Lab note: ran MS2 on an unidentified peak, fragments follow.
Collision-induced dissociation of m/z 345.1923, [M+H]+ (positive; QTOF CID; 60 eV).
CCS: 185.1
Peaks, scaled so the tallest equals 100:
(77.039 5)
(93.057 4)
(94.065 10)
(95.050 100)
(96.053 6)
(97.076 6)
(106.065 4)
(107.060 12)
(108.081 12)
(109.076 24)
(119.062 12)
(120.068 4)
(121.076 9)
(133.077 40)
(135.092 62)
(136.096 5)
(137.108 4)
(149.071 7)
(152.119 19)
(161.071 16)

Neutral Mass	344.1848
Precursor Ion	C18H25N4O3+
Formula	C18H24N4O3
Rdbe	9
Groups	amide; lactam; furan; pyrazole
Smiles	CCN1C(=O)CC(C(=O)NCc2occc2C)C1c1cnn(C)c1C
